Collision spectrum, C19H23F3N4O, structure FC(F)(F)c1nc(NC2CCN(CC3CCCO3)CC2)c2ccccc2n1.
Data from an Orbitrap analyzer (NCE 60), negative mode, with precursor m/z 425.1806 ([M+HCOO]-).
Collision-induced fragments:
picco 379.175 int. 610
picco 238.059 int. 999
picco 212.043 int. 829
picco 142.041 int. 288
